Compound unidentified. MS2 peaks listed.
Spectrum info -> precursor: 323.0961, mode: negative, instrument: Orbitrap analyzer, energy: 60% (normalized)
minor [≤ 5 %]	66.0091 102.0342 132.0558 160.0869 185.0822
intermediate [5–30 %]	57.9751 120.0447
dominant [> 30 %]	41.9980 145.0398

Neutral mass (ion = [M-H]-): 323.0961 + 1.0073 = 324.1034 Da.
How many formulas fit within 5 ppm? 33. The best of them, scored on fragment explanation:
C14H14F2N4O3 -0.1 ppm, 93%
C19H17ClN2O +1.3 ppm, 88%
C8H15F2N8O2P +3.1 ppm, 93%
C17H16N4OS -3.4 ppm, 100%
C17H13FN4O2 +3.5 ppm, 93%
Fragment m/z 57.9751 (CNS-) is derivable from C17H16N4OS only; C14H14F2N4O3 lacks the atoms for it.
Fragment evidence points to C17H16N4OS; deviation -3.4 ppm, 12 rings plus double bonds.
Fragment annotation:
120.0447 C7H6NO-, loss of C10H9N3S
57.9751 CNS-, loss of C16H15N3O
41.9980 CNO-, loss of C16H15N3S; cyanate
Each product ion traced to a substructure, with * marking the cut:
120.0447 *NC(=O)c1ccccc1
The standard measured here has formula C17H16N4OS and structure O=C(NC(=S)NC1=NN(c2ccccc2)CC1)c1ccccc1.
